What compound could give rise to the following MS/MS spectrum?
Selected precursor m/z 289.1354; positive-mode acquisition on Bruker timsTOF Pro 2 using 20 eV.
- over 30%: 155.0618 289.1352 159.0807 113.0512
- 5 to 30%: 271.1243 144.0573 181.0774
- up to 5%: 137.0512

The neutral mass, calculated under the [M+H]+ assumption, is 289.1354 - 1.0073 = 288.1281 Da.
Q: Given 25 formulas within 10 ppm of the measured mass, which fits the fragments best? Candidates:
C13H18F2N2O3 -1.5 ppm, 60%
C7H19F2N6O2P +2.1 ppm, 42%
C16H17FN2O2 +2.5 ppm, 100%
C9H14F2N8O +7.8 ppm, 88%
C13H21FN2O2S -9.2 ppm, 60%
C16H17FN2O2 was retained as the molecular formula: +2.5 ppm, RDBE 9, best fragment agreement.
Consistent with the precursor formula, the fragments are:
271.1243 C16H16FN2O+, loss of water (H2O)
159.0807 C11H11O+, loss of C5H7FN2O
155.0618 C7H8FN2O+, loss of C9H10O
144.0573 C10H8O+, loss of C6H10FN2O
113.0512 C5H6FN2+, loss of C11H12O2
Give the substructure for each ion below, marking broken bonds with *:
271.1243 *C1CC(c2cccc(OC)c2)N(c2ncccc2F)C1
155.0618 *C(O)CN(*)c1ncccc1F
113.0512 *N(*)c1ncccc1F
The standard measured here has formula C16H17FN2O2 and structure COc1cccc(C2CC(O)CN2c2ncccc2F)c1.
